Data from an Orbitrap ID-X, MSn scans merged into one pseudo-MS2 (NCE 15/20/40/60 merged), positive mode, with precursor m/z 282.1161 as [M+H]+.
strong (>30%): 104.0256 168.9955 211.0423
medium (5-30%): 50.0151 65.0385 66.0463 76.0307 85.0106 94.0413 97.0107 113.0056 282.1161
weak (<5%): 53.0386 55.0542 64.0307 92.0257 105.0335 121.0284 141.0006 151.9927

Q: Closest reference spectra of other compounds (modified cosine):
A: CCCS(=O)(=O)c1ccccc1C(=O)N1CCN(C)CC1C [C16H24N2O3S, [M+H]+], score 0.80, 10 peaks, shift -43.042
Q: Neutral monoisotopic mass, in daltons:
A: 281.1086
Q: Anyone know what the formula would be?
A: C14H19NO3S
Q: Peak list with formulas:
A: 211.0423 C10H11O3S+; 168.9955 C7H5O3S+; 151.9927 C7H4O2S+; 141.0006 C6H5O2S+; 113.0056 C5H5OS+; 104.0256 C7H4O+; 97.0107 C5H5S+; 76.0307 C6H4+
Q: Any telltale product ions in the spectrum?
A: 105.0335 = benzoyl
Q: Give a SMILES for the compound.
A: CC(C)S(=O)(=O)c1ccccc1C(=O)NC1CCC1
